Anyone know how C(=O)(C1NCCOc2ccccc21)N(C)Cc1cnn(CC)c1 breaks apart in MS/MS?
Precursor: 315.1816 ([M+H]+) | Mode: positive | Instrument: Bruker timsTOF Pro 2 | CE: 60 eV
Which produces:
strong (>30%): 81.0460 [C4H5N2+] 109.0769 [C6H9N2+] 148.0766 [C9H10NO+]
medium (5-30%): 131.0500 [C9H7O+] 91.0553 [C7H7+] 103.0550 [C8H7+] 121.0652 [C8H9O+]
weak (<5%): 120.0453 [C7H6NO+]
Collision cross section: 176.2
